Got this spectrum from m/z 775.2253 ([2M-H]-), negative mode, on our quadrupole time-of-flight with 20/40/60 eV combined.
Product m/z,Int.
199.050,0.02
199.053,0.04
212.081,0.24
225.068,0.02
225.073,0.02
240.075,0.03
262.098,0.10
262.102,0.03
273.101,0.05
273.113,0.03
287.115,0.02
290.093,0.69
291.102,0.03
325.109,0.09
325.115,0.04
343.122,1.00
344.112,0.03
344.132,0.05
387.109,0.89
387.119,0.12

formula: C21H16N4O4
fragments: 387.109 C21H15N4O4-, 290.093 C17H12N3O2-, 212.081 C12H10N3O-
smiles: Cc1cccc2c1N1C(=O)CCC1(C(=O)O)n1nc(-c3ccccc3)c(=O)nc1-2
